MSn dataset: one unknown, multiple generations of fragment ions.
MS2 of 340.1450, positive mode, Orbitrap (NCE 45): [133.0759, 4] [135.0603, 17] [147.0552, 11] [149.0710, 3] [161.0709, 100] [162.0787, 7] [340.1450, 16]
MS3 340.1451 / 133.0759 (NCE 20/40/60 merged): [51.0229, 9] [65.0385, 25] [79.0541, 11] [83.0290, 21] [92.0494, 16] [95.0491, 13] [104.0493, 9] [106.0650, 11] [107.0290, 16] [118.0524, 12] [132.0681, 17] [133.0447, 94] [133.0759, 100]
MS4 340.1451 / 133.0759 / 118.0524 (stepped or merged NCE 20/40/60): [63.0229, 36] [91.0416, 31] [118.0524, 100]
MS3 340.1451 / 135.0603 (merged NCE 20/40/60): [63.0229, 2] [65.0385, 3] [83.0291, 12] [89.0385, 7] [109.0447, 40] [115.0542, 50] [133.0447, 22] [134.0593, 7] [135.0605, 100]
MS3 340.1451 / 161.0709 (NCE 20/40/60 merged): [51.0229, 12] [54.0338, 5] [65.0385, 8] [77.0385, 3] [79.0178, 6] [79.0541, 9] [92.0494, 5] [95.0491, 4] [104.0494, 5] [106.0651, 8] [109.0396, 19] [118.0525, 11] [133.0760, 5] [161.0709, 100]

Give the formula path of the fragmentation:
C19H19FN3O2+, minus C11H10FNO2 gives C8H9N2+, minus CH3 gives C7H6N2+
C19H19FN3O2+, minus C10H11N3O2 gives C9H8F+
C19H19FN3O2+, minus C10H10FNO gives C9H9N2O+
adduct	[M+H]+
formula	C19H18FN3O2
smiles	Cn1nccc1-c1ccc(CNC(=O)C2(c3ccc(F)cc3)CC2)o1
